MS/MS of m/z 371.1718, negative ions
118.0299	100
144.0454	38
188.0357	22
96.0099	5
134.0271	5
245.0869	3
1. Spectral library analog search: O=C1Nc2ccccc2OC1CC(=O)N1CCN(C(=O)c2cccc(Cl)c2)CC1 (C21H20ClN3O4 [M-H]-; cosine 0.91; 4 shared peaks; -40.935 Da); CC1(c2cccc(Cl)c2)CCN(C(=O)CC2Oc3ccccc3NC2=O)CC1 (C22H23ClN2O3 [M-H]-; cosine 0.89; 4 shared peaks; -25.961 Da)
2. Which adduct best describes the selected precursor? [M-H]-
3. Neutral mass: 372.1798
4. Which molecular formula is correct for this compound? C19H24N4O4
5. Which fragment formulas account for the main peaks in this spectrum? 188.0357 C10H6NO3-, 144.0454 C9H6NO-, 118.0299 C7H4NO-, 96.0099 C4H2NO2-
6. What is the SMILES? O=C1Nc2ccccc2OC1CC(=O)N1CCC(N2CCCNC2=O)CC1
7. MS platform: Bruker timsTOF Pro 2
8. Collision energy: 40 eV
9. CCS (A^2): 195.7
